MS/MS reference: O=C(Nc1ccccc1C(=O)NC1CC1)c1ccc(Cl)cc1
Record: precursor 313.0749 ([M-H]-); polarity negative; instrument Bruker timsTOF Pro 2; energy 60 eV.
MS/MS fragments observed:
strong (>30%): 111.001 145.040 255.032
medium (5-30%): 117.047 118.030 132.035 154.990 183.056 228.023 255.043
weak (<5%): 158.047
CCS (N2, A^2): 172.4
